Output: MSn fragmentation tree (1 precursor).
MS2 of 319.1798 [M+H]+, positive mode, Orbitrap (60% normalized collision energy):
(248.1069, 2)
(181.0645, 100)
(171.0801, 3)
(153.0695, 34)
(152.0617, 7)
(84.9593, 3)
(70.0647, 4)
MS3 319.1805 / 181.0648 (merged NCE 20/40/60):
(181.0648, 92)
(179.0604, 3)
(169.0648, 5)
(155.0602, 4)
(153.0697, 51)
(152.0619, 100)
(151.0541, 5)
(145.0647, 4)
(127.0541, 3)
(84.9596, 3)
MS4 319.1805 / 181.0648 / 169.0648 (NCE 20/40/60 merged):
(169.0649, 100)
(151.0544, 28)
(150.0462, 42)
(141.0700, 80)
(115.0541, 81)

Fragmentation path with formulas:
C21H23N2O+, minus C8H14N2 gives C13H9O+, minus C gives C12H9O+
1. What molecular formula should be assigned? C21H22N2O
2. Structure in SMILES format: O=C(NCC#CCN1CCCC1)c1ccc(-c2ccccc2)cc1
